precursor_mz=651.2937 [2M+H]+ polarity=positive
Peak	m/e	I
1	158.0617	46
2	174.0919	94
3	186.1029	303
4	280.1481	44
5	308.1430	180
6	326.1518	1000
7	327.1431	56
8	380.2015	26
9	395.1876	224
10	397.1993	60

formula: C18H19N3O3
fragments: 326.1518 C18H20N3O3+, 186.1029 C11H12N3+, 174.0919 C11H12NO+, 158.0617 C10H8NO+
smiles: Cc1nccc(-c2cccc(NC(=O)C3CCC(C(=O)O)C3)c2)n1
instrument: Bruker timsTOF Pro 2
collision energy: 40 eV
ccs: 249.6
